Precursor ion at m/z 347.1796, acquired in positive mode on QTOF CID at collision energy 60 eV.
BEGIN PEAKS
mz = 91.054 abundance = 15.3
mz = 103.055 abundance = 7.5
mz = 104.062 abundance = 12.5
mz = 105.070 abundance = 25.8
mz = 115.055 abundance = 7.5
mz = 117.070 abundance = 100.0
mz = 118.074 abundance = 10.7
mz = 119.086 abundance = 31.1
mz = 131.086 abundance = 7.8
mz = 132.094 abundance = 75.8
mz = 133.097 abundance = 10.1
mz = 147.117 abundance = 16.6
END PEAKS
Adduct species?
[M+H]+
Anyone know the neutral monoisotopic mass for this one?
346.1715
What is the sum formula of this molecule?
C19H26N2O2S
For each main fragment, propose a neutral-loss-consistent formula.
132.094 C10H12+; 119.086 C9H11+; 117.070 C9H9+
Structurally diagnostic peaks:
91.054 = benzyl/tropylium
Output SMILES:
CC(NCc1ccc(C(C)(C)C)cc1)c1cccc(S(N)(=O)=O)c1
What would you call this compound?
3-(1-{[(4-tert-butylphenyl)methyl]amino}ethyl)benzene-1-sulfonamide
